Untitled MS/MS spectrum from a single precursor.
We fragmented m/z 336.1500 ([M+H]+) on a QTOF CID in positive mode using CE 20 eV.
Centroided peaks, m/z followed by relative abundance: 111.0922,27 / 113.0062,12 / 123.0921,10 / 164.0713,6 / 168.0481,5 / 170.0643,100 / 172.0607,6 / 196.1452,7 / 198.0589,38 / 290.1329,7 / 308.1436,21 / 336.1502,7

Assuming [M+H]+, subtracting the adduct gives 336.1500 - 1.0073 = 335.1427 Da for the neutral.
With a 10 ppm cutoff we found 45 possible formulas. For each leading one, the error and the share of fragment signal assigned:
C12H22FN5O3S 0.0 ppm, 97%
C13H26N3O3PS -1.6 ppm, 85%
C15H21N5O2S +3.4 ppm, 97%
C10H22ClN9S +5.9 ppm, 91%
C12H25N5O2S2 -6.7 ppm, 83%
Candidate C15H21N5O2S preferred (+3.4 ppm, RDBE 8); candidates such as C12H22FN5O3S achieve the same coverage only with more heteroatom kinds.
Formulas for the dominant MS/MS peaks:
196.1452 C10H18N3O+, loss of C5H4N2OS
123.0921 C7H11N2+, loss of C8H11N3O2S
111.0922 C6H11N2+, loss of C9H11N3O2S
Structural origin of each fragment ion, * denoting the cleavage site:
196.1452 *NC1CCOC1c1c(C)nn(C)c1C
123.0921 *C(*)c1c(C)nn(C)c1C
111.0922 *c1c(C)nn(C)c1C
Record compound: 4-ethyl-N-[(2R,3S)-2-(1,3,5-trimethyl-1H-pyrazol-4-yl)oxolan-3-yl]-1,2,3-thiadiazole-5-carboxamide [C15H21N5O2S] CCc1nnsc1C(=O)NC1CCOC1c1c(C)nn(C)c1C
